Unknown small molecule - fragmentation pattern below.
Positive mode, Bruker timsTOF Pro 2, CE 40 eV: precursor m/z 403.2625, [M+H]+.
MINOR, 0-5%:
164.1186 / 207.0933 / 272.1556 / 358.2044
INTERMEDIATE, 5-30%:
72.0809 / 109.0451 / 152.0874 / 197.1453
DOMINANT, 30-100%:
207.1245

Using [M+H]+, the arithmetic 403.2625 - 1.0073 gives 402.2552 Da for M.
Mass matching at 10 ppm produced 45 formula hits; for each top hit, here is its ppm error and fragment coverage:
C18H32F2N6O2 -0.6 ppm, 98%
C19H36FN4O2P -1.9 ppm, 97%
C21H31FN6O +2.2 ppm, 99%
Preferred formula C21H31FN6O -- +2.2 ppm, RDBE 9, strongest fragment support.
Proposed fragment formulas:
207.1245 C10H15N4O+, loss of C11H17FN2
197.1453 C11H18FN2+, loss of C10H14N4O
164.1186 C9H14N3+, loss of C12H18FN3O
152.0874 C9H11FN+, loss of C12H21N5O
109.0451 C7H6F+, loss of C14H26N6O; fluorobenzyl
72.0809 C4H10N+, loss of C17H22FN5O
The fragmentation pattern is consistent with CN(C)CCN(Cc1ccc(F)cc1)C(=O)NCCc1nnc2n1CCCCC2, formula C21H31FN6O.
